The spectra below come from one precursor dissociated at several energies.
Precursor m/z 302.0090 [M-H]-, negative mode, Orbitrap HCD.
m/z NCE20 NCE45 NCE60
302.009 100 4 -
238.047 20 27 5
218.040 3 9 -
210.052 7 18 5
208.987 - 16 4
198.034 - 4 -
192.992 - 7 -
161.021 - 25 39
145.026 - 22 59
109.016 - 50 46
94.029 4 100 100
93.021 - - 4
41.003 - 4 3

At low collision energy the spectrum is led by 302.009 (C12H7F3NO3S-); at high energy, 94.029 (C5H4NO-) takes over.
Q: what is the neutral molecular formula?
C12H8F3NO3S
Output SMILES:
O=S(=O)(c1cccc(C(F)(F)F)c1)c1ccc(O)cn1
Structure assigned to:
6-{[3-(trifluoromethyl)phenyl]sulfonyl}-3-pyridinol
